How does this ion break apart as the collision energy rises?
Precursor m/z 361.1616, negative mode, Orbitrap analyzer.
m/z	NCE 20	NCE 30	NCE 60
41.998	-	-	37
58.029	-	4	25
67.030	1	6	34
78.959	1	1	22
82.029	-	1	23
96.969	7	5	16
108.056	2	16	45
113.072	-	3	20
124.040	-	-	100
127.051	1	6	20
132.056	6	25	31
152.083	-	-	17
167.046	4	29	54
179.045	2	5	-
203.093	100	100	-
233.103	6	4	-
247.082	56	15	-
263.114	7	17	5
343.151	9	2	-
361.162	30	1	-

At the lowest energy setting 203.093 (C10H11N4O-) is the base peak; at the highest, 124.040 (C6H6NO2-) is.
Q: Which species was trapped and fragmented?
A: [M-H]-
Q: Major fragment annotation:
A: 263.114 C12H15N4O3-, 247.082 C11H11N4O3-, 203.093 C10H11N4O-, 167.046 C7H7N2O3-, 152.083 C7H10N3O-, 132.056 C7H6N3-, 127.051 C5H7N2O2-, 124.040 C6H6NO2-
Q: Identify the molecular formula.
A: C16H22N6O4
Q: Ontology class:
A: Amino acids, peptides, and analogues
Q: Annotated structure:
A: NC(=O)C1CCCN1C(=O)C(Cc1cnc[nH]1)NC(=O)C1CCC(=O)N1
Q: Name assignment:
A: protirelin
Q: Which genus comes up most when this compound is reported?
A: Homo
